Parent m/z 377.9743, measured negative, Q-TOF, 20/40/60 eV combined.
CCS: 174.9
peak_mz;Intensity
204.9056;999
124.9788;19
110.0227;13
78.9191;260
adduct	[M-H]-
formula	C13H15BrClNO5
precursor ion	C13H14BrClNO5-
fragments	204.9056 C6H3BrClO-, 78.9191 Br-
diagnostic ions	78.9191 = bromide
smiles	c1(OC(C)C(=O)NC(CO)C(=O)OC)ccc(Cl)cc1Br
